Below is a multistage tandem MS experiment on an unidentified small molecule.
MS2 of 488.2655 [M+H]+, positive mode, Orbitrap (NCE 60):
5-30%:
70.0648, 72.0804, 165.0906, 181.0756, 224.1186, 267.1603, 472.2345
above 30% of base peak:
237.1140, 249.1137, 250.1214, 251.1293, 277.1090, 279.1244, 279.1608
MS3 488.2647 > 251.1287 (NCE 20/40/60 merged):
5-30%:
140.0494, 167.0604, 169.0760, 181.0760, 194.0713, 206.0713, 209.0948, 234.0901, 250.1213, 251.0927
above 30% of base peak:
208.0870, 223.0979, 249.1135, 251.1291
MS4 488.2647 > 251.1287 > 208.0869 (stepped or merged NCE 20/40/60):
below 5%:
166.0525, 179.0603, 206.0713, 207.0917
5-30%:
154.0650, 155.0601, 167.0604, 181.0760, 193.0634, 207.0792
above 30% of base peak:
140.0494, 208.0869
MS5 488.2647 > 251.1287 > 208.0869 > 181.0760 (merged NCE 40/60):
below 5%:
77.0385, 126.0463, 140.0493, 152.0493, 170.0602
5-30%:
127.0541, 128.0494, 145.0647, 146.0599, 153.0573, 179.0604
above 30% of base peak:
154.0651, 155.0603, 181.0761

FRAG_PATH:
C28H34N5O3+ -(C13H19NO3)-> C15H15N4+ -(C2H5N)-> C13H10N3+ -(CHN)-> C12H9N2+
formula: C28H33N5O3
smiles: CCN(CC)c1ncnc2c(-c3ccccc3)cn(CC(=O)NCCc3ccc(OC)c(OC)c3)c12
